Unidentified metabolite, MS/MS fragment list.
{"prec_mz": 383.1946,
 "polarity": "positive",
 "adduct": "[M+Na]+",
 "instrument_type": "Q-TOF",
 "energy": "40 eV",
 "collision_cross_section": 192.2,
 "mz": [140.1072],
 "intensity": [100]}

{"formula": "C20H28N2O4", "smiles": "CC(C)(C)C(=O)Nc1cccc(C(=O)OCCN2CCCCCC2=O)c1", "name": "2-(2-oxoazepan-1-yl)ethyl 3-(2,2-dimethylpropanamido)benzoate"}
